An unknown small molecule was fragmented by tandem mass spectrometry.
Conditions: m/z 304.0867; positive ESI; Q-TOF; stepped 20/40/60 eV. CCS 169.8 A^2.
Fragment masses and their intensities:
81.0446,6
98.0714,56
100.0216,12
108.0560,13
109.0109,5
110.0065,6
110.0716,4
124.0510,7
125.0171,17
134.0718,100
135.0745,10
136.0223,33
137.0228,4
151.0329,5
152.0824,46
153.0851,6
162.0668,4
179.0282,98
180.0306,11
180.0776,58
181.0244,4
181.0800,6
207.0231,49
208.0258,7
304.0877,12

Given [M+H]+, one obtains M = 304.0867 - 1.0073 = 303.0794 Da.
Neutral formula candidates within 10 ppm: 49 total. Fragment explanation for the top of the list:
C13H13N5O2S +1.4 ppm, 97%
C10H14FN5O3S -2.4 ppm, 97%
C11H18N3O3PS -4.0 ppm, 94%
C8H14ClN9S +4.2 ppm, 93%
C10H11F2N5O4 +5.0 ppm, 92%
Candidate C13H13N5O2S preferred (+1.4 ppm, RDBE 10); candidates such as C10H14FN5O3S achieve the same coverage only with more heteroatom kinds.
How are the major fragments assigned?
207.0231 C9H7N2O2S+, loss of C4H7N3
179.0282 C8H7N2OS+, loss of C5H7N3O
152.0824 C7H10N3O+, loss of C6H4N2OS
134.0718 C7H8N3+, loss of C6H6N2O2S
125.0171 C5H5N2S+, loss of C8H9N3O2
108.0560 C5H6N3+, loss of C8H8N2O2S
98.0714 C4H8N3+, loss of C9H6N2O2S
Substructures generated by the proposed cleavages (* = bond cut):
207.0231 *C(=O)CCc1nc(-c2ccsc2)no1
179.0282 *CCc1nc(-c2ccsc2)no1
152.0824 *CCC(=O)Nc1ccn(C)n1
98.0714 *Nc1ccn(C)n1
What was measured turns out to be Cn1ccc(NC(=O)CCc2nc(-c3ccsc3)no2)n1, i.e. C13H13N5O2S.
